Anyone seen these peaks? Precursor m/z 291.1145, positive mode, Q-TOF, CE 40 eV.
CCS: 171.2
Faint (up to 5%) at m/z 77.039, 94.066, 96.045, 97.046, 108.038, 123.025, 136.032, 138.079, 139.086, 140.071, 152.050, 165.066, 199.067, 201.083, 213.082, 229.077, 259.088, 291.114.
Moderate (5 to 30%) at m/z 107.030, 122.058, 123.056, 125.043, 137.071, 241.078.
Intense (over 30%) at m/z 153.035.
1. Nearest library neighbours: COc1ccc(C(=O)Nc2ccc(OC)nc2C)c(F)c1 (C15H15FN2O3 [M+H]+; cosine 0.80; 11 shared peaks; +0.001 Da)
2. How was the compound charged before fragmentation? [M+H]+
3. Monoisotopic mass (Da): 290.1067
4. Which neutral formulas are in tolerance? C8H21ClFN4O2P (-0.8 ppm), C15H15FN2O3 (+1.9 ppm), C13H15ClN6 (+8.8 ppm); 40 CHNOPSFCl formulas within 10 ppm
5. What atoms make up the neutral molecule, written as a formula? C15H15FN2O3
6. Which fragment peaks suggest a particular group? 77.039 = phenyl
7. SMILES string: COc1ccc(NC(=O)c2ccc(CO)c(F)c2)c(C)n1
